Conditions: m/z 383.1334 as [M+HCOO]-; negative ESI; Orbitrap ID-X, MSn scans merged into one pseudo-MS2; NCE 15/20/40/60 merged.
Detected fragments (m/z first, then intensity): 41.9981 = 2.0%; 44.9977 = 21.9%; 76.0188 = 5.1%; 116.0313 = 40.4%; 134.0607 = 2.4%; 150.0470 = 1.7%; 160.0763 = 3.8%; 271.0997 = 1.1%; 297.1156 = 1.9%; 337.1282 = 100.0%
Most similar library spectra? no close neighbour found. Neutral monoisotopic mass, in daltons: 338.1354. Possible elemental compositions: C16H17F3N4O (-0.7 ppm), C8H19ClF4N8 (-1.6 ppm), C12H19N8O2P (-4.9 ppm); 29 CHNOPSFCl formulas within 5 ppm. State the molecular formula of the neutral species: C16H17F3N4O. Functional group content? amide; benzene ring; trifluoromethyl. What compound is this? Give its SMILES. FC(F)(F)C1CCn2c(CNC(=O)c3cccc(C)c3)nnc2C1.
